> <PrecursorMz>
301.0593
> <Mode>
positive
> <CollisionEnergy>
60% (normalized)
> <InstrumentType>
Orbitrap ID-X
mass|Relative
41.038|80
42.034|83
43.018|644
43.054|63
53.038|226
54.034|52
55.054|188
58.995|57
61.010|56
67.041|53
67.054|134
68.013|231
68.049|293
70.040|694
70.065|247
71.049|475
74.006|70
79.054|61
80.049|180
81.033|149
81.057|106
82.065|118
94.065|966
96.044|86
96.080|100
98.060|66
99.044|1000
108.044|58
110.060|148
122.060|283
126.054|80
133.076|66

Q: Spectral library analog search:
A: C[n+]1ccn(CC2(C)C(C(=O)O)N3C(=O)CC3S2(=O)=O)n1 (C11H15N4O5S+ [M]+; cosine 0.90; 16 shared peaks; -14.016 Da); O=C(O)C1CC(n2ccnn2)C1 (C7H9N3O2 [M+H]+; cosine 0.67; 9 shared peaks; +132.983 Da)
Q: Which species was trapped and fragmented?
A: [M+H]+
Q: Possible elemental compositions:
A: C11H5FN8O2 (+0.2 ppm), C10H12N4O5S (-2.7 ppm), C11H18Cl2O5 (-3.7 ppm); 33 CHNOPSFCl formulas within 5 ppm
Q: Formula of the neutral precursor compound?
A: C10H12N4O5S
Q: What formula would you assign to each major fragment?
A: 122.060 C7H8NO+, 99.044 C5H7O2+, 71.049 C4H7O+, 70.040 C2H4N3+, 68.049 C4H6N+, 68.013 C3H2NO+, 53.038 C4H5+, 43.018 C2H3O+
Q: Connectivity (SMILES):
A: CC1(Cn2ccnn2)C(C(=O)O)N2C(=O)CC2S1(=O)=O
Q: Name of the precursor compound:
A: Tazobactam
